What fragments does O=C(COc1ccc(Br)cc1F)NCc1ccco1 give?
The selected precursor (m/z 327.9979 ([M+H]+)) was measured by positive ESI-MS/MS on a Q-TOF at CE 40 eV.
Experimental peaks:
mz[81.034]=100 = C5H5O+
mz[202.949]=21
mz[124.032]=13 = C7H5FO+
mz[124.038]=6 = C6H6NO2+
mz[96.046]=5
mz[138.090]=4
mz[98.061]=4 = C5H8NO+
mz[153.061]=3
mz[184.961]=3
mz[156.950]=3
mz[174.954]=2 = C6H5BrF+
Ion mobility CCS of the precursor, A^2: 164.6
